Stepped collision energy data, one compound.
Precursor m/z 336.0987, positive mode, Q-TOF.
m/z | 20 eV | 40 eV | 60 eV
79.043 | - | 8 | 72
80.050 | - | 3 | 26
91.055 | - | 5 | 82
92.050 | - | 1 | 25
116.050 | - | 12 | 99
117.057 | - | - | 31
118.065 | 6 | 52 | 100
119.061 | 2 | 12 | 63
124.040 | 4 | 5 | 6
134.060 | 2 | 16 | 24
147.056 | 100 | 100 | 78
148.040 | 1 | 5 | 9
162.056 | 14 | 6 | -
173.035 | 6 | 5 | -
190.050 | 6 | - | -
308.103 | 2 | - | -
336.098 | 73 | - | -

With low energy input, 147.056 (C8H7N2O+) is the prominent product ion; with high energy input, 118.065 (C8H8N+) is.
1. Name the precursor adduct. [M+H]+
2. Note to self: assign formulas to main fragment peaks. 162.056 C9H8NO2+, 147.056 C8H7N2O+, 134.060 C8H8NO+, 119.061 C7H7N2+, 118.065 C8H8N+, 116.050 C8H6N+, 92.050 C6H6N+, 91.055 C7H7+
3. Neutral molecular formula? C18H13N3O4
4. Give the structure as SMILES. O=C(O)C1CN(C(=O)c2cc(-c3ccncc3)on2)c2ccccc21
